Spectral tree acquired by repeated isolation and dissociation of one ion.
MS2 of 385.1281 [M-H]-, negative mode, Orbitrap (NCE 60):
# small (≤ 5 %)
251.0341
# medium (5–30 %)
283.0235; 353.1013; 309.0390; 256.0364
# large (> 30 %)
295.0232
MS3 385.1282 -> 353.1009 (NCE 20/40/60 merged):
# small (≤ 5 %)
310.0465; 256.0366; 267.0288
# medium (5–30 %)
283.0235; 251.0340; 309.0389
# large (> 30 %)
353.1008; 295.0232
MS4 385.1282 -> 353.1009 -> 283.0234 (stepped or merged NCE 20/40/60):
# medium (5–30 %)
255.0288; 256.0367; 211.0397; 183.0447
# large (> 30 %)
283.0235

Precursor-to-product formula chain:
C21H21O7- -(CH4O)-> C20H17O6- -(C5H10)-> C15H7O6-
Q: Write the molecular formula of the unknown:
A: C21H22O7
Q: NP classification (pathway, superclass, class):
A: Polyketides > Polycyclic aromatic polyketides > Anthraquinones and anthrones
Q: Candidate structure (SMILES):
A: Oc1cc2c(c(O)c1C(CCCCC)OC)C(=O)c1c(O)cc(O)cc1C2=O
Q: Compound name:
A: 1,3,6,8-Tetrahydroxy-2-[(1S)-1-methoxyhexyl]anthracene-9,10-dione
Q: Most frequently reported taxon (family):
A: Trichocomaceae
